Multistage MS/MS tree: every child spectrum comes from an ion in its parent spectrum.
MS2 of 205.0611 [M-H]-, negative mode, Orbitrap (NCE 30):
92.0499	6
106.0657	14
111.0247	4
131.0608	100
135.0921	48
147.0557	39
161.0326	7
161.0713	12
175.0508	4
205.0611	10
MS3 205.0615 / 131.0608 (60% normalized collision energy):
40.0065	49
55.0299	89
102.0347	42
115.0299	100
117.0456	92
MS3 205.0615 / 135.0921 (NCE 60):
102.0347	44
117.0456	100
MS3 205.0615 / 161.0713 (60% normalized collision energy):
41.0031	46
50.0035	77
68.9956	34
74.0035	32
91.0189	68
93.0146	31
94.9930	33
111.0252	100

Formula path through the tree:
C10H9N2O3-, minus C2H2O3 gives C8H7N2-
C10H9N2O3-, minus CO2 gives C9H9N2O-
What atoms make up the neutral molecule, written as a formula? C10H10N2O3
Structure, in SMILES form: c12ccccc1n(C)c(=O)n2CC(=O)O
